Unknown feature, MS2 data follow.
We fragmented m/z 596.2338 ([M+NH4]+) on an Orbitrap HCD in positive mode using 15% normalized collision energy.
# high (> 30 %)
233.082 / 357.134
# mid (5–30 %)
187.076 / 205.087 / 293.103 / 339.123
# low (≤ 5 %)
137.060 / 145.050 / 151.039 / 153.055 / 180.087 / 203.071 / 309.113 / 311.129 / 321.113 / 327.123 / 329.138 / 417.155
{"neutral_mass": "578.1999", "formula": "C28H34O13", "np_class": "Shikimates and Phenylpropanoids / Lignans", "smiles": "OC1C(Oc2ccc(C3OCC4C(c5ccc(O)c(OC)c5)OCC34OC(C)=O)cc2OC)OC(CO)C(O)C1O", "name": "8-Hydroxypinoresinol-acetat", "main_genus": "Olea"}
